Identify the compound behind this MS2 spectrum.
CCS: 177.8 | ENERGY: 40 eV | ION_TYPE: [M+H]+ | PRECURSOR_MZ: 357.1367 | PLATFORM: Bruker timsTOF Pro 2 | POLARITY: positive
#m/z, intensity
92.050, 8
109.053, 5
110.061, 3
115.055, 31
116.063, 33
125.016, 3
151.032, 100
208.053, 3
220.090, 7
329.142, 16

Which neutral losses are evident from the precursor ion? CO (carbon monoxide) to 329.142
Assigned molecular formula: C20H21ClN2O2
Propose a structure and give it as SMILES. C1CC(OCc2ccncc2)CN1C(=O)C1(c2ccc(Cl)cc2)CC1
Record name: 4-[({1-[1-(4-chlorophenyl)cyclopropanecarbonyl]pyrrolidin-3-yl}oxy)methyl]pyridine
